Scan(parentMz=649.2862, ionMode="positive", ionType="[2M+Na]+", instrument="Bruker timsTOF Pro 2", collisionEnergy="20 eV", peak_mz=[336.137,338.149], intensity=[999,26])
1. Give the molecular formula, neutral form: C19H20FNO2
2. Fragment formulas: 336.137 C19H20FNNaO2+
